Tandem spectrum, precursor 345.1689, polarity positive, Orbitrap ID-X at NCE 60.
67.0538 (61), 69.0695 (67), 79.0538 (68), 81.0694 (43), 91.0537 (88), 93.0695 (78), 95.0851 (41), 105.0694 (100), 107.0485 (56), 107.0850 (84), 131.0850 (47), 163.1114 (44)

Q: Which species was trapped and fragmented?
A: [M+H-H2O]+
Q: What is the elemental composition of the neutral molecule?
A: C20H26O6
Q: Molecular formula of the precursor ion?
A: C20H25O5+
Q: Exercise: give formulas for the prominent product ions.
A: 107.0850 C8H11+, 107.0485 C7H7O+, 105.0694 C8H9+, 93.0695 C7H9+, 91.0537 C7H7+, 79.0538 C6H7+, 69.0695 C5H9+, 67.0538 C5H7+
Q: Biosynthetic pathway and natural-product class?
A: Terpenoids; Diterpenoids; Secokaurane diterpenoids
Q: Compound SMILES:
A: C=C1C(=O)C23CC1CC(O)C2C12COC(O)C1C(C)(C)CCC2OC3=O
Q: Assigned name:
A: Nodosin
Q: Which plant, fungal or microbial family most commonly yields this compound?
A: Lamiaceae
